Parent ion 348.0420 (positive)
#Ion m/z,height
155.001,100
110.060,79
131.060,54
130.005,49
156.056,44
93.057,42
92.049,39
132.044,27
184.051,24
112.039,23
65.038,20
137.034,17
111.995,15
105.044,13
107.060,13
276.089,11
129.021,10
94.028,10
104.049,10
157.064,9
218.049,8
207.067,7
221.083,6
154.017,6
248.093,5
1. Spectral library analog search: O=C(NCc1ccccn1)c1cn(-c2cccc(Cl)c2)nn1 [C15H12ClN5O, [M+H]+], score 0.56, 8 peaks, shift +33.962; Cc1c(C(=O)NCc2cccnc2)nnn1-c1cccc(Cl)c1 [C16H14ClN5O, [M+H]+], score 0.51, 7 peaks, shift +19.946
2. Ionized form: [M+H]+
3. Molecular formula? C15H11Cl2N5O
4. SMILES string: O=c1c(Cl)c(NCc2ccccn2)cnn1-c1cccc(Cl)n1
5. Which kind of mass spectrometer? Orbitrap ID-X
6. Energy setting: NCE 60
